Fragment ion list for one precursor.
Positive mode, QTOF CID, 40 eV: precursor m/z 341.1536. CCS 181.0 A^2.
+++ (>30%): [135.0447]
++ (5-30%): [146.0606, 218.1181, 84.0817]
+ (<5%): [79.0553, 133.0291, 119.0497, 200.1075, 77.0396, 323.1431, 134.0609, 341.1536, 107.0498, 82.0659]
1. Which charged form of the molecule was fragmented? [M+H]+
2. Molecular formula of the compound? C16H24N2O4S
3. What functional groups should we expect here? carboxylic acid, tertiary amine, sulfonamide, benzene ring, piperidine
4. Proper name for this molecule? 2-{[4-(propane-1-sulfonamido)piperidin-1-yl]methyl}benzoic acid
5. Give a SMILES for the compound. CCCS(=O)(=O)NC1CCN(Cc2ccccc2C(=O)O)CC1
